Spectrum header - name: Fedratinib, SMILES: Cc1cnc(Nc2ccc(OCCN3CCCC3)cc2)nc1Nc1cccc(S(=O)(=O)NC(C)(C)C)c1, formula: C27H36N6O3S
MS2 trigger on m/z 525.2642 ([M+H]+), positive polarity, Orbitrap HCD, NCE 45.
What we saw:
>30%: 98.096 [C6H12N+]. 5-30%: 84.081 [C5H10N+]. <5%: 56.049 [C3H6N+],70.065 [C4H8N+],71.073 [C4H9N+].
